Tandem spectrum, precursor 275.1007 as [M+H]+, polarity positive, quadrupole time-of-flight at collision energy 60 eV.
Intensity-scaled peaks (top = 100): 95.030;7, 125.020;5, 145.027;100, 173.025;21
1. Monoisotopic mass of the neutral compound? 274.0929
2. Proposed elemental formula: C12H13F3N2O2
3. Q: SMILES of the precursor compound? CNC(=O)CCNC(=O)c1ccc(C(F)(F)F)cc1
